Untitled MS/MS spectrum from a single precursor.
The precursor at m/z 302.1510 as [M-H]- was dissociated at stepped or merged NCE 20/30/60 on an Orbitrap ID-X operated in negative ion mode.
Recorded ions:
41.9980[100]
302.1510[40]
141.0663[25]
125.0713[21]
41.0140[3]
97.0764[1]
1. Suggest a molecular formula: C16H21N3O3
2. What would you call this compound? N-[4-(4-ethoxy-3-methylphenyl)-1,2,5-oxadiazol-3-yl]pentanamide
3. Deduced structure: CCCCC(=O)Nc1nonc1-c1ccc(OCC)c(C)c1
